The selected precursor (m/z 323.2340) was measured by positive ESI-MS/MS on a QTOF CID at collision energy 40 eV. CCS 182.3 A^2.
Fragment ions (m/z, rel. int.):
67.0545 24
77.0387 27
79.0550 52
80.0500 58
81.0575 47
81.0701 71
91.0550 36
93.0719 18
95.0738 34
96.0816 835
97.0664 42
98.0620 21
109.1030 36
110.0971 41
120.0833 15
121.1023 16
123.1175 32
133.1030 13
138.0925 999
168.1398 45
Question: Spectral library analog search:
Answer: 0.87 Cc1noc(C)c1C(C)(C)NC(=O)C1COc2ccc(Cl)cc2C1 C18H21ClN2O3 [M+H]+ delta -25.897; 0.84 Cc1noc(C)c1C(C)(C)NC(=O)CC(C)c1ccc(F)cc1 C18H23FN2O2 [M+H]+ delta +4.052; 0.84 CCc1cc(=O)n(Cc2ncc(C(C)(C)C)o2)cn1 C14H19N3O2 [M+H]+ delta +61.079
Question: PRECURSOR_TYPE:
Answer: [M+H]+
Question: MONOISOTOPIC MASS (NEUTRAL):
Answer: 322.2256
Question: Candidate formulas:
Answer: C17H35ClO3 (-2.3 ppm), C18H30N2O3 (+3.4 ppm), C13H31ClN6O (+6.0 ppm), C11H27FN8O2 (+8.1 ppm); 15 CHNOPSFCl formulas within 10 ppm
Question: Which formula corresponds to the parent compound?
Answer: C18H30N2O3
Question: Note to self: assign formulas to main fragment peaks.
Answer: 168.1398 C10H18NO+; 138.0925 C8H12NO+; 97.0664 C6H9O+; 96.0816 C6H10N+; 81.0701 C6H9+; 81.0575 C5H7N+; 80.0500 C5H6N+; 79.0550 C6H7+
Question: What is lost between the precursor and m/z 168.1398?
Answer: C8H13NO2
Question: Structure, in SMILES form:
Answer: Cc1noc(C)c1C(C)(C)NC(=O)C(O)C1CCCCCCC1
